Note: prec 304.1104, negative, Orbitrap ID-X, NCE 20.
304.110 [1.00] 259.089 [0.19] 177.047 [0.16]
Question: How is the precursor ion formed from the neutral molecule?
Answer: [M-H]-
Question: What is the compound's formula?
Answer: C15H16FN3O3
Question: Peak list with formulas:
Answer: 259.089 C14H12FN2O2-; 177.047 C9H6FN2O-
Question: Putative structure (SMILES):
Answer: NC(=O)C1(O)CCN(C(=O)c2cc3c(F)cccc3[nH]2)CC1
